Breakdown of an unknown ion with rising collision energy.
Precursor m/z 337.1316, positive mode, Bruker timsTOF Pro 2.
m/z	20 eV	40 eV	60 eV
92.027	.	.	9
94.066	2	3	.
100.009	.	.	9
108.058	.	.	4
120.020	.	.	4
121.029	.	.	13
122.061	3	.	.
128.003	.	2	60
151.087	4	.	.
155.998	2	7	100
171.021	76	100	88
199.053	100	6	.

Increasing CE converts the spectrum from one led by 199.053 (C10H12ClO2+) to one led by 155.998 (C7H5ClO2+).
Question: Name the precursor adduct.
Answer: [M+H]+
Question: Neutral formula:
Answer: C17H21ClN2O3
Question: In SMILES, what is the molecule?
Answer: CCOc1c(Cl)cc(CNC(=O)C2(C#N)CCCC2)cc1OC
